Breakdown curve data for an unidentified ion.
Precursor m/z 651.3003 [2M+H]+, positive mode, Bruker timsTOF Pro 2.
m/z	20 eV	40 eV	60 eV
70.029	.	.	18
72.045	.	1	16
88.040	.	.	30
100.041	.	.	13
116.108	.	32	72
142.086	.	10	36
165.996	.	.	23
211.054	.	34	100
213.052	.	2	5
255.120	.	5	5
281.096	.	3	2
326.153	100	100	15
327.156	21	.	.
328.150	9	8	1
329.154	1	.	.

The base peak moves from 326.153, C15H24N3O3S+, at the lowest energy to 211.054, C9H11N2O2S+, at the highest.
FORMULA	C15H23N3O3S
SMILES	CCNC(=O)c1cc(NC(=O)N2CCOCC2CC)c(C)s1
